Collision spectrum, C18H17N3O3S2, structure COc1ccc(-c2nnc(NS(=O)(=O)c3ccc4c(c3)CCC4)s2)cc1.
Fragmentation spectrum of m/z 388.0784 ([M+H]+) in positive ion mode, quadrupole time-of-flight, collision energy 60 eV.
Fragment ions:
**big peaks (>30%)** 151.0217	133.0401	115.0546
**mid-size peaks (5-30%)** 148.0636	135.9982	134.0604	117.0703	105.0453	91.0548
**small peaks (<5%)** 207.0466	145.0768	108.0032	73.9939
